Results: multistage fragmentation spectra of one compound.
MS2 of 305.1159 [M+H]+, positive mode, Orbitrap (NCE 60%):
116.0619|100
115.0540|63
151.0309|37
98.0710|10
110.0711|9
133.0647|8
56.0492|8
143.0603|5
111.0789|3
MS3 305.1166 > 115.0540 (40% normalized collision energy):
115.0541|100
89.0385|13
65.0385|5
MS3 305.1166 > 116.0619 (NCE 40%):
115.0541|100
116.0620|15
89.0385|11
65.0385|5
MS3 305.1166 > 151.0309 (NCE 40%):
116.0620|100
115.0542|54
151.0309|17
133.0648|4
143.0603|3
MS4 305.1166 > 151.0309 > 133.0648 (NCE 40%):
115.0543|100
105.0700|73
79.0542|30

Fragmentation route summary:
C15H18ClN4O+ -(C6H11ClN4O)-> C9H7+
C15H18ClN4O+ -(C6H10ClN4O)-> C9H8+
C15H18ClN4O+ -(C6H10N4O)-> C9H8Cl+
Q: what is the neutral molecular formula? C15H17ClN4O. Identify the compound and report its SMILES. C1(C(=O)NCc2nnc(C)n2C)(c2ccc(Cl)cc2)CC1.
